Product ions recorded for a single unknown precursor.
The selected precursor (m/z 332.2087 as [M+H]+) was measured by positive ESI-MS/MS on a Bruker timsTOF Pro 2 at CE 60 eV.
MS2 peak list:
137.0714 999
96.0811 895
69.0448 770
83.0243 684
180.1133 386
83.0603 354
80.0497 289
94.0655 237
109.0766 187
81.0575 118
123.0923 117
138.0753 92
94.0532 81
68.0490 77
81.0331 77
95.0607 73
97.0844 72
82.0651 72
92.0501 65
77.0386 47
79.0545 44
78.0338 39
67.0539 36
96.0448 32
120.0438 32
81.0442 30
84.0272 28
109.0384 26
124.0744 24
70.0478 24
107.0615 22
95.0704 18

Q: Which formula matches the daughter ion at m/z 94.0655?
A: C6H8N+
Q: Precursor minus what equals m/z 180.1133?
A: C8H12N2O
Q: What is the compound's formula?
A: C17H25N5O2
Q: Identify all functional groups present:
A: tertiary amine; piperidine; pyrazole
Q: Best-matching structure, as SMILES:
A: Cc1noc(C2CCN(CC3CCOC3c3ccnn3C)CC2)n1
